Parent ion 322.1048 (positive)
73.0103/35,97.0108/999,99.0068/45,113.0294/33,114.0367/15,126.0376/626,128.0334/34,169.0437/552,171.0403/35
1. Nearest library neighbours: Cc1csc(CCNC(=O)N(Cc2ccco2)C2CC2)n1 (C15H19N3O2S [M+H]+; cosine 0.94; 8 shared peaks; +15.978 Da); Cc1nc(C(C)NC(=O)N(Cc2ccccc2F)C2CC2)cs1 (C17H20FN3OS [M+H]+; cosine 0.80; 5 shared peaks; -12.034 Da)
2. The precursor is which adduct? [M+H]+
3. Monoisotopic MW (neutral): 321.0970
4. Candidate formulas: C11H16FN3O7 (+0.9 ppm), C15H19N3OS2 (+1.8 ppm), C10H11F4N7O (+4.4 ppm), C11H19ClF3NO4 (+6.4 ppm); 62 CHNOPSFCl formulas within 10 ppm
5. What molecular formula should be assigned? C15H19N3OS2
6. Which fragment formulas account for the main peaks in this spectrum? 169.0437 C7H9N2OS+, 126.0376 C6H8NS+, 97.0108 C5H5S+
7. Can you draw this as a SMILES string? Cc1csc(CCNC(=O)N(Cc2cccs2)C2CC2)n1
8. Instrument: Bruker timsTOF Pro 2
9. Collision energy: 40 eV
10. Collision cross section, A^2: 170.3
